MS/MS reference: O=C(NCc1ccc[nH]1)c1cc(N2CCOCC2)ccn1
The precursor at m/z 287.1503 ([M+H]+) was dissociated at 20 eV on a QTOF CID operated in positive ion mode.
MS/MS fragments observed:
mz:208.1084, rel:999, assignment:C10H14N3O2+ | mz:220.1074, rel:143, assignment:C11H14N3O2+ | mz:80.0499, rel:111, assignment:C5H6N+ | mz:209.1057, rel:34 | mz:163.0877, rel:33, assignment:C9H11N2O+ | mz:191.0816, rel:30, assignment:C10H11N2O2+
